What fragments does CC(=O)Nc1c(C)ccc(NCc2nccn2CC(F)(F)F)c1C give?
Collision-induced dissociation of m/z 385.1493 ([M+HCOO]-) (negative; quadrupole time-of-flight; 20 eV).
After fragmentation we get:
281.098	5
299.130	100	C16H16FN4O-
319.132	9
319.138	19	C16H17F2N4O-
320.140	13
339.143	56	C16H18F3N4O-
